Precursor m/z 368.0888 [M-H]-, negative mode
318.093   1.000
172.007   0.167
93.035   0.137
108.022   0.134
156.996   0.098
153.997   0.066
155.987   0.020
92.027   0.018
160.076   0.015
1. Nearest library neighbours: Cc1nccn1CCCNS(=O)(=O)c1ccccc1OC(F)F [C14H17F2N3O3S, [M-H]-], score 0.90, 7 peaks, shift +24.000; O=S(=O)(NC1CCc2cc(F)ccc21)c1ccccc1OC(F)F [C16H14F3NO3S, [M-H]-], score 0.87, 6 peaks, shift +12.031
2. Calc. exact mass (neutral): 369.0959
3. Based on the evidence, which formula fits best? C16H17F2N3O3S
4. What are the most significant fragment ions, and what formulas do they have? 318.093 C15H16N3O3S-; 172.007 C6H6NO3S-; 93.035 C6H5O-
5. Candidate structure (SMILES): O=S(=O)(NC1CCN(c2ccccn2)C1)c1ccccc1OC(F)F
6. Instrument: Bruker timsTOF Pro 2
7. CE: 40 eV
8. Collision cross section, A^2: 180.5
